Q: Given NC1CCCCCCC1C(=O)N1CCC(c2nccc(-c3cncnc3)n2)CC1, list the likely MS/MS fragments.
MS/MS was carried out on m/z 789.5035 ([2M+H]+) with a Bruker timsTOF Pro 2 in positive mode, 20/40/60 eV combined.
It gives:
strong (>30%): 395.256
medium (5-30%): 242.142
weak (<5%): 154.124 268.118
CCS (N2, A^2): 280.8
